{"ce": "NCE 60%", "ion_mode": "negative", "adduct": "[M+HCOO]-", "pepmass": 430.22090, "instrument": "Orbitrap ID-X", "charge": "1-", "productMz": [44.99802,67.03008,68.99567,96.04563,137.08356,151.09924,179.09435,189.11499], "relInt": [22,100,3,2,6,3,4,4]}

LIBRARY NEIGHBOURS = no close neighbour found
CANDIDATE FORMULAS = C19H27N7O2 (+0.2 ppm), C18H37ClFNO2S (+2.4 ppm), C18H31N3O6 (+3.7 ppm); 22 CHNOPSFCl formulas within 5 ppm
FORMULA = C19H27N7O2
FRAGMENTS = 189.11499 C10H13N4-, 179.09435 C8H11N4O-, 151.09924 C7H11N4-, 137.08356 C6H9N4-, 67.03008 C3H3N2-
SMILES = CN(C)c1cc(N2CC(O)CC2CNC(=O)C2CC(n3ccnc3)C2)ncn1
